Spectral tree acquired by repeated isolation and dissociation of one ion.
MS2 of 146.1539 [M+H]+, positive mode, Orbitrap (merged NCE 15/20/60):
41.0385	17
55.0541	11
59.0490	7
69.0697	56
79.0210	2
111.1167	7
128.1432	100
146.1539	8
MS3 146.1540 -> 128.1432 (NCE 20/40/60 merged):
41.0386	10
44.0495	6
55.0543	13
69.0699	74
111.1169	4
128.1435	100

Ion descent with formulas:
C8H20NO+ -(H2O)-> C8H18N+
Candidate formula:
C8H19NO
Based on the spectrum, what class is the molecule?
Organooxygen compounds / Alcohols and polyols
Resolved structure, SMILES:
OC(C)(C)CCCC(C)N
